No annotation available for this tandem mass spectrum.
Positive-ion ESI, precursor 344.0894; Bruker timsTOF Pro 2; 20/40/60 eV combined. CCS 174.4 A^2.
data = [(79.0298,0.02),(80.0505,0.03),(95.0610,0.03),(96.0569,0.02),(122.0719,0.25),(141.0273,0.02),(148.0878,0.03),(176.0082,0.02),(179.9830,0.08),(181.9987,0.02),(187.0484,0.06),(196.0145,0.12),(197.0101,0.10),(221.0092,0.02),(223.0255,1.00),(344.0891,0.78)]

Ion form [M+H]+; neutral M computed as 344.0894 - 1.0073 = 343.0821.
Mass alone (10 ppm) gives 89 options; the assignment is C14H13ClF3N5, error +2.8 ppm, RDBE 9.
What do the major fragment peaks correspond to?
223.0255 C8H7ClF3N2+, loss of C6H7N3
197.0101 C6H5ClF3N2+, loss of C8H9N3
187.0484 C8H6F3N2+, loss of C6H8ClN3
179.9830 C6H2ClF3N+, loss of C8H12N4
122.0719 C6H8N3+, loss of C8H6ClF3N2
Identified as FC(F)(F)c1cnc(N2CCN(c3ncccn3)CC2)c(Cl)c1 (molecular formula C14H13ClF3N5).
Caveat: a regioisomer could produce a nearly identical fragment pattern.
